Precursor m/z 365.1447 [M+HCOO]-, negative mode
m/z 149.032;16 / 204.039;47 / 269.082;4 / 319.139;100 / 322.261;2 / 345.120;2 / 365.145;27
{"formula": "C13H19F3N4O2", "neutral_losses": "CH2O2 (formic acid from the adduct) to 319.139", "rdbe": "5", "smiles": "C(O)C1CN(C(=O)NCc2cn(C)nc2C(F)(F)F)CC1C", "instrument": "Bruker timsTOF Pro 2", "collision_energy": "stepped 20/40/60 eV", "ccs": "180.2"}
